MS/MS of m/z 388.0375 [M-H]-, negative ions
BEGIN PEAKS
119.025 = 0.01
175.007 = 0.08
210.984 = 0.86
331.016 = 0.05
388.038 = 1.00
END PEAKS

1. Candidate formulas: C17H13Cl2N5O2 (+0.4 ppm), C21H12NO5P (-1.4 ppm), C11H14ClF6NO5 (-4.4 ppm); 196 CHNOPSFCl formulas within 10 ppm
2. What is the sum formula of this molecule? C17H13Cl2N5O2
3. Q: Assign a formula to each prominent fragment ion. 331.016 C15H9Cl2N4O-, 210.984 C9H5Cl2N2-, 175.007 C9H4ClN2-
4. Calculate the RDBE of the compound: 13
5. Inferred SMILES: CNC(=O)c1cccc(NC(=O)c2ccn(-c3ccc(Cl)cc3Cl)n2)n1
6. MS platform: Bruker timsTOF Pro 2
7. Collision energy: 20 eV
8. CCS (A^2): 199.6
